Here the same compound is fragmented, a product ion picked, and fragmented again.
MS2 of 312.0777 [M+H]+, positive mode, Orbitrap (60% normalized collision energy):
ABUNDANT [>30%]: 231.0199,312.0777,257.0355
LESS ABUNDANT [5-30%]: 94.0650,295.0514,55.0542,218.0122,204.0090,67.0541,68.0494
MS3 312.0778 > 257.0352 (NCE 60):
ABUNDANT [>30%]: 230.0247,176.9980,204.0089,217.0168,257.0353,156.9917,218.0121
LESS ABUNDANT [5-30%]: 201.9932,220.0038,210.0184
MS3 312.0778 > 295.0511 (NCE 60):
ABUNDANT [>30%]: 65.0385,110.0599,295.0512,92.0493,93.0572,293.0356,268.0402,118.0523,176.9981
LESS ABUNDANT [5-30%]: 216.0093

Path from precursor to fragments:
C14H13F3N3S+ -(C3H5N)-> C11H8F3N2S+
C14H13F3N3S+ -(H3N)-> C14H10F3N2S+
1. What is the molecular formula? C14H12F3N3S
2. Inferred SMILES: N#CC1CCN(c2nc3ccc(C(F)(F)F)cc3s2)CC1
3. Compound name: 1-(6-(Trifluoromethyl)benzo[d]thiazol-2-yl)piperidine-4-carbonitrile
